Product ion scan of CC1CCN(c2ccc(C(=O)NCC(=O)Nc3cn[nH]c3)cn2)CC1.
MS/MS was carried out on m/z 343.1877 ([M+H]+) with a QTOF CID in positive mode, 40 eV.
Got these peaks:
203.1186 = 1.000
232.1451 = 0.982
162.0668 = 0.107
230.1294 = 0.083
98.0974 = 0.052
176.1304 = 0.032
175.1242 = 0.030
CCS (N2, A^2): 197.5
